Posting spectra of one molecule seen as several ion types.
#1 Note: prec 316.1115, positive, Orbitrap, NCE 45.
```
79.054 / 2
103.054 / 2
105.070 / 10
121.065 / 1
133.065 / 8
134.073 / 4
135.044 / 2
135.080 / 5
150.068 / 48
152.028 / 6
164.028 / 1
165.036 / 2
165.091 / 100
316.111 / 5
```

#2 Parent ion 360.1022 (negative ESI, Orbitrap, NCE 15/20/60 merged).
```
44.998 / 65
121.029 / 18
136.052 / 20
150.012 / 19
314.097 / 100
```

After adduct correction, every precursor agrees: 315.1042 from 316.1115 as [M+H]+; 315.1040 from 360.1022 as [M+HCOO]-.
Formula: C16H17N3O2S
Fragments: from the [M+H]+ precursor, 165.091 C10H13O2+; 152.028 C6H6N3S+; 150.068 C9H10O2+; 133.065 C9H9O+; 105.070 C8H9+
Smiles: COc1ccc(CCNc2ncnc3sccc23)cc1OC
Name: N-[2-(3,4-dimethoxyphenyl)ethyl]thieno[2,3-d]pyrimidin-4-amine
